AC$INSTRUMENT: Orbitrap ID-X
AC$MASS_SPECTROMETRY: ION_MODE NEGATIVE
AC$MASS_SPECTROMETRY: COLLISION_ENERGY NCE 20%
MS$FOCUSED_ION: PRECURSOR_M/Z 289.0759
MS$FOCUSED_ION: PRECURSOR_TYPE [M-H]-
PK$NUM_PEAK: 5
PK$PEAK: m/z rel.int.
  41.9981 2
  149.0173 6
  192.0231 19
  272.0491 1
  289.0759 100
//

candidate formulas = C10H18ClF3N2S (+0.2 ppm), C13H14N4O2S (-2.0 ppm), C13H11F5N2 (-3.7 ppm), C8H17F2N2O5P (-3.9 ppm); 22 CHNOPSFCl formulas within 5 ppm
formula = C13H14N4O2S
rdbe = 9
smiles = NC(=O)C1CCN(C(=O)c2cc(-c3cccs3)[nH]n2)C1
